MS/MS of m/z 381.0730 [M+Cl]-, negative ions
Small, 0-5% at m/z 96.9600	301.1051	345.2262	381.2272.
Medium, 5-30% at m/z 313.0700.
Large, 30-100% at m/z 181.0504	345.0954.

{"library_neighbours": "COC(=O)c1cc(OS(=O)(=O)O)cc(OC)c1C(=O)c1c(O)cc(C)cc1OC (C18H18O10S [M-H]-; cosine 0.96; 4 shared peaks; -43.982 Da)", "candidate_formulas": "C14H20ClFN4OS (+1.6 ppm), C10H22N2O9S (-2.9 ppm), C13H25Cl2FN2OS (-3.7 ppm), C18H18O7 (-4.8 ppm), C14H14F4N4O2 (-4.9 ppm); 47 CHNOPSFCl formulas within 5 ppm", "formula": "C18H18O7", "smiles": "c1c(C)cc(O)c(C(=O)c2c(OC)cc(O)cc2C(=O)OC)c1OC", "name": "Monomethylsulochrin", "instrument": "Orbitrap ID-X", "collision_energy": "15% (normalized)"}
